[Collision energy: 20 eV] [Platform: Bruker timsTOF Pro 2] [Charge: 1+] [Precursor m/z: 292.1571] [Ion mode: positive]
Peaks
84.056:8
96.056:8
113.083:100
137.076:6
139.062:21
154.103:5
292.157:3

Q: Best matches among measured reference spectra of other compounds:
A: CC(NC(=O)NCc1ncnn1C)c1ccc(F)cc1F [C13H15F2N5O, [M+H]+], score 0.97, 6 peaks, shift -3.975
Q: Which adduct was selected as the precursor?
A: [M+H]+
Q: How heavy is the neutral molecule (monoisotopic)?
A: 291.1495
Q: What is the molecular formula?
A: C14H18FN5O
Q: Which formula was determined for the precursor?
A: C14H19FN5O+
Q: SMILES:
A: Cc1cc(F)ccc1CCNC(=O)NCc1ncnn1C
